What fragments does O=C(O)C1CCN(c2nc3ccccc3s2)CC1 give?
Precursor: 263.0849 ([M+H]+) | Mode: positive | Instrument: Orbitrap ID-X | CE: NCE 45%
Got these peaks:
intense [>30%]: 163.0324 / 217.0794. moderate [5-30%]: 189.0480 / 245.0741 / 263.0846. faint [<5%]: 55.0541 / 67.0541 / 136.0216 / 151.0324 / 215.0637 / 216.0716 / 227.0637.
